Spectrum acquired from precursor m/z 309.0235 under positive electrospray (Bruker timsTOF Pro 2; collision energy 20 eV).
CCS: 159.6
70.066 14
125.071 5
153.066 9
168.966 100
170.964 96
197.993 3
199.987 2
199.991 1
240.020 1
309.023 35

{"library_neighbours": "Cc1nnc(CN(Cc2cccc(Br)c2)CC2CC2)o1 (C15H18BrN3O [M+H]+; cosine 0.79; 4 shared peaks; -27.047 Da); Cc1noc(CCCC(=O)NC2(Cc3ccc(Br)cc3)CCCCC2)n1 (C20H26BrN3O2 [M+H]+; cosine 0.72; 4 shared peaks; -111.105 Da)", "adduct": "[M+H]+", "formula": "C13H13BrN2O2", "smiles": "O=C1CN(C2CC2)C(=O)N1Cc1cccc(Br)c1"}
